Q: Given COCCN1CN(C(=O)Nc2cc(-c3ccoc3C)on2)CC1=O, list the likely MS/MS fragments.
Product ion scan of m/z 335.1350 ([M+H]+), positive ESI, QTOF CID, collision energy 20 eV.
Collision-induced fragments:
| m/z | rel. int. | ion |
|---|---|---|
| 88.076 | 11 | C4H10NO+ |
| 113.072 | 3 | C5H9N2O+ |
| 145.098 | 5 | C6H13N2O2+ |
| 191.046 | 24 | C9H7N2O3+ |
| 220.072 | 100 | C10H10N3O3+ |
| 248.067 | 34 | C11H10N3O4+ |
